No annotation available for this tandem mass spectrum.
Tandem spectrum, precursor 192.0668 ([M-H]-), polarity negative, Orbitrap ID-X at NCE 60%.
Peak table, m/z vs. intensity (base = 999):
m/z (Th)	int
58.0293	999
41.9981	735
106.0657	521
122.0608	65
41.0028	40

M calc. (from [M-H]-): 192.0668 + 1.0073 = 193.0741 Da
3 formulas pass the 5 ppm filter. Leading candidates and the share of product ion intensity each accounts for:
C10H11NO3 +0.9 ppm, 100%
C8H13F2NS +2.1 ppm, 22%
C7H12FNO4 -5.0 ppm, 75%
Fragment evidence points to C10H11NO3; deviation +0.9 ppm, 6 rings plus double bonds.
Can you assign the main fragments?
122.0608 C7H8NO-, loss of C3H2O2
106.0657 C7H8N-, loss of C3H2O3
58.0293 C2H4NO-, loss of C8H6O2
41.9981 CNO-, loss of C9H10O2; cyanate
41.0028 C2HO-, loss of C8H9NO2
These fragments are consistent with 5-acetamido-2-methylbenzoic acid, C10H11NO3 (CC(=O)Nc1ccc(C)c(C(=O)O)c1).
